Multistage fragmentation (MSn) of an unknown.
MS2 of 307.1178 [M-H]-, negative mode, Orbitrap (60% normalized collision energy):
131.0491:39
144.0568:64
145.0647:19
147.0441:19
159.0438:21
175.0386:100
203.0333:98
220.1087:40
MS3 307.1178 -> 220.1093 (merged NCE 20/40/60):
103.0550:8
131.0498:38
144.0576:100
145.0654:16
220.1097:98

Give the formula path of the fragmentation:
C16H19O6- -(C3H3O3)-> C13H16O3-
Formula	C16H20O6
Smiles	o1c(=O)c(CCOCCOC)c(C)c2cc(OC)c(O)cc12
